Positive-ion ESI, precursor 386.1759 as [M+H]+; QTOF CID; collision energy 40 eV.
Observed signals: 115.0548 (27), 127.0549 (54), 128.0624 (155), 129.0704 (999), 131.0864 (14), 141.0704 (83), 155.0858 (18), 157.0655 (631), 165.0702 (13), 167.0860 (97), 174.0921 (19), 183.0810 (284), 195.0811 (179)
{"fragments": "195.0811 C14H11O+; 183.0810 C13H11O+; 167.0860 C13H11+; 157.0655 C11H9O+; 141.0704 C11H9+; 129.0704 C10H9+; 128.0624 C10H8+; 127.0549 C10H7+", "formula": "C25H23NO3", "smiles": "O=C(O)C(CNC(=O)C1C2Cc3ccccc3C21)Cc1ccc2ccccc2c1"}
